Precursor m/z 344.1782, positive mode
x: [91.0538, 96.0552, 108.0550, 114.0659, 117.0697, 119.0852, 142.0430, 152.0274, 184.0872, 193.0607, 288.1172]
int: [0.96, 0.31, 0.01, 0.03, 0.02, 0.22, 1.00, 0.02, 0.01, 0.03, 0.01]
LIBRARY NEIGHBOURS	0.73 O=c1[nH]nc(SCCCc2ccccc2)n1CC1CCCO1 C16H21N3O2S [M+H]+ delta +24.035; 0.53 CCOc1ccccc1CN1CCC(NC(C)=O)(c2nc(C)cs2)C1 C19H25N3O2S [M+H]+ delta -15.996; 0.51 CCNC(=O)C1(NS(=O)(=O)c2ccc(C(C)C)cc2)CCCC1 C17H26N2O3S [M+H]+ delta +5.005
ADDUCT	[M+H]+
FORMULA	C19H25N3OS
DIAGNOSTIC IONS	91.0538 = benzyl/tropylium
SMILES	CCC(C(=O)Nc1c2c(nn1C(C)(C)C)CSC2)c1ccccc1
INSTRUMENT	Orbitrap ID-X
COLLISION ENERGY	NCE 60%
